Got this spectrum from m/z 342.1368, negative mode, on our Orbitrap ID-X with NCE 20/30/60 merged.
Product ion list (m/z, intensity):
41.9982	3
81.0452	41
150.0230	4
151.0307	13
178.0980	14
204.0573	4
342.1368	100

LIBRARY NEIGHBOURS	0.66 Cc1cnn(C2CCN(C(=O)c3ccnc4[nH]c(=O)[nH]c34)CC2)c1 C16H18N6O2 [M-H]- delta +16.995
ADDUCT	[M-H]-
NEUTRAL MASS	343.1445
CANDIDATE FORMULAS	C17H18FN5O2 (-1.1 ppm), C12H18F5N5O (+2.7 ppm), C13H27Cl2N3O3 (+3.3 ppm); 26 CHNOPSFCl formulas within 5 ppm
FORMULA	C17H18FN5O2
PRECURSOR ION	C17H17FN5O2-
RDBE	11
SMILES	Cn1cc(C(=O)NC2CCN(c3nc4c(F)cccc4o3)CC2)cn1
